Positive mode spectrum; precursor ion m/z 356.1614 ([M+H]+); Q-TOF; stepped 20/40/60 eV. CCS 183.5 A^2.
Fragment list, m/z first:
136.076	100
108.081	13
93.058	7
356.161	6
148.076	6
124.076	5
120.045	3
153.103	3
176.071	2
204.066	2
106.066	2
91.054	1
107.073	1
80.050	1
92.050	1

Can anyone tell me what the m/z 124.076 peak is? C7H10NO+. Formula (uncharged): C19H21N3O4. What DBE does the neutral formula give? 11. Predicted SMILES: Cc1cc(C)c(CNC(=O)CN2C(=O)C(C)Oc3ccccc32)c(=O)[nH]1.
